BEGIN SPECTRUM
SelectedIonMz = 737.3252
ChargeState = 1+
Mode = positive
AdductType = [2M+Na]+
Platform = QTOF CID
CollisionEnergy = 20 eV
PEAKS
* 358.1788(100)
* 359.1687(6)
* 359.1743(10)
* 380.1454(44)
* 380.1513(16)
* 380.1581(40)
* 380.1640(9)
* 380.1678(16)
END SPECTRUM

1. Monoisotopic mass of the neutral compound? 357.1689
2. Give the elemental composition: C19H23N3O4
